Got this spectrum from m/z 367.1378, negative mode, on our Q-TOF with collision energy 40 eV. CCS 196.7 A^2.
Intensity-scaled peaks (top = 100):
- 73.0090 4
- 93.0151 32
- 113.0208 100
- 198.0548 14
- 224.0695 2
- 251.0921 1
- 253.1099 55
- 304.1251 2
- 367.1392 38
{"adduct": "[M-H]-", "formula": "C20H18F2N4O", "smiles": "O=C(Nc1ccc(-c2nnc3n2CCCCC3)cc1)c1cc(F)cc(F)c1", "name": "3,5-difluoro-N-(4-{5H,6H,7H,8H,9H-[1,2,4]triazolo[4,3-a]azepin-3-yl}phenyl)benzamide"}
